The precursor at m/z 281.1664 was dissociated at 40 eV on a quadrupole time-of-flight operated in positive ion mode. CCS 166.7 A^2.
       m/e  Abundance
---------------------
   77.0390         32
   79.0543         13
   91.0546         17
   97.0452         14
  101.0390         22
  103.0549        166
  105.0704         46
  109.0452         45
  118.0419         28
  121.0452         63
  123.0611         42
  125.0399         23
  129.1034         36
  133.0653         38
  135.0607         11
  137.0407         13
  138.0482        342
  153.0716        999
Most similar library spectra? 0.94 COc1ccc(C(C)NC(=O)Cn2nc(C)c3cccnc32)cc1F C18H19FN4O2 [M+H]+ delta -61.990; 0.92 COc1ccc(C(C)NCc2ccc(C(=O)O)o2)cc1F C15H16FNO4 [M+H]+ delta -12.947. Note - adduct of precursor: [M+H]+. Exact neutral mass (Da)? 280.1587. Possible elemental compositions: C16H25O2P (-0.3 ppm), C8H21FN8S (-1.0 ppm), C15H21FN2O2 (+1.5 ppm), C10H22ClFN6 (+4.5 ppm), C14H26ClFO2 (-5.0 ppm); 12 CHNOPSFCl formulas within 10 ppm. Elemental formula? C15H21FN2O2. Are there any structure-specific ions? 109.0452 = fluorobenzyl, 77.0390 = phenyl. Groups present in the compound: methoxy, urea, benzene ring, aryl fluoride. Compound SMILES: COc1ccc(C(C)NC(=O)NC2CCCC2)cc1F. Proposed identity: 3-cyclopentyl-1-[1-(3-fluoro-4-methoxyphenyl)ethyl]urea.
